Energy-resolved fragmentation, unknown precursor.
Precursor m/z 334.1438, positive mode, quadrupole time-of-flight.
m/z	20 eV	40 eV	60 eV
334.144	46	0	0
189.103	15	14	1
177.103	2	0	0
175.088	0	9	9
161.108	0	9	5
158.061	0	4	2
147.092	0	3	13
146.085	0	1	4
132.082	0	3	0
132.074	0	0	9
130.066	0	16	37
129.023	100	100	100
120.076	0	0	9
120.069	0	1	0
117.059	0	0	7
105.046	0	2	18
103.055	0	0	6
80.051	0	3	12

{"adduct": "[M+H]+", "fragments": "189.103 C11H13N2O+, 147.092 C9H11N2+, 130.066 C9H8N+, 129.023 C5H6ClN2+, 80.051 C5H6N+", "formula": "C16H20ClN5O", "smiles": "c1(C2C(CNCc3c(Cl)cnn3C)CC(=O)N2C)ccncc1", "name": "(4S,5R)-4-({[(4-chloro-1-methyl-1H-pyrazol-5-yl)methyl]amino}methyl)-1-methyl-5-(pyridin-4-yl)pyrrolidin-2-one"}
